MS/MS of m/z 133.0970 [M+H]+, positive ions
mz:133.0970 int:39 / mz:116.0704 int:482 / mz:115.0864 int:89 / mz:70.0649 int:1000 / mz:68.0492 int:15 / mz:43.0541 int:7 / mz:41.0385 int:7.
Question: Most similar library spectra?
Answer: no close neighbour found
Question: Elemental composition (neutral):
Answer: C5H12N2O2
Question: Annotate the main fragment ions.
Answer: 116.0704 C5H10NO2+, 115.0864 C5H11N2O+, 70.0649 C4H8N+
Question: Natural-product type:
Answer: Amino acids and Peptides > Small peptides
Question: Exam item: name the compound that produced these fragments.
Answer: D-ornithine
Question: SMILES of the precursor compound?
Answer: NCCCC(N)C(=O)O
Question: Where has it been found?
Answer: Caenorhabditis elegans, Homo sapiens, Saccharomyces cerevisiae, Pinus ponderosa and others
Question: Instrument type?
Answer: Orbitrap ID-X
Question: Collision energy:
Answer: NCE 15/20/60 merged
